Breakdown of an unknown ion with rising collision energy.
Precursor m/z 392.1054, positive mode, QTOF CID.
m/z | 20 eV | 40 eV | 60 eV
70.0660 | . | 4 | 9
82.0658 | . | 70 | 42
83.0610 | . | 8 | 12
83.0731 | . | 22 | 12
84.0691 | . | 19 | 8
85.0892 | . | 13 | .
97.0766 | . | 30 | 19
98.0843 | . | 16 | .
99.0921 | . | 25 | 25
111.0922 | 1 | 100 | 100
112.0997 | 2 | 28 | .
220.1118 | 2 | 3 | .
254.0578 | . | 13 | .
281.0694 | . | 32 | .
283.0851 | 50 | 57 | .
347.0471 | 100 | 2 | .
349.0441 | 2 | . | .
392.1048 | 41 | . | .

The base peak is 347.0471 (C13H16ClN2O5S+) when the collision energy is low and 111.0922 (C6H11N2+) when it is high.
1. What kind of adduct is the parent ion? [M+H]+
2. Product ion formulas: 347.0471 C13H16ClN2O5S+, 283.0851 C13H16ClN2O3+, 281.0694 C13H14ClN2O3+, 254.0578 C12H13ClNO3+, 112.0997 C6H12N2+, 111.0922 C6H11N2+, 99.0921 C5H11N2+, 98.0843 C5H10N2+
3. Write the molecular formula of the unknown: C15H22ClN3O5S
4. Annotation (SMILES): CN(C)S(=O)(=O)N1CCN(CCOc2ccc(C(=O)O)cc2Cl)CC1
